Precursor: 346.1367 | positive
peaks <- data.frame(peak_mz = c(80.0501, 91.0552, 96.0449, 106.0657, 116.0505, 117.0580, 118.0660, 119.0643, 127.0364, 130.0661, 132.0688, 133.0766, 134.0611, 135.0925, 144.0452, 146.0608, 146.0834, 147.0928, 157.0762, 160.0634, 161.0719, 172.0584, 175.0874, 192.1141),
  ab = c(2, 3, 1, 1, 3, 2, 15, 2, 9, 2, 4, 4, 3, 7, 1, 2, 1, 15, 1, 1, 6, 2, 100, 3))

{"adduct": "[M+H]+", "neutral_mass": "345.1289", "formula": "C18H17F2N3O2", "fragments": "127.0364 C7H5F2+", "smiles": "c1ncccc1C1C(NC(=O)Cc2c(F)cccc2F)CC(=O)N1C", "instrument": "Bruker timsTOF Pro 2", "collision_energy": "40 eV", "ccs": "182.8"}
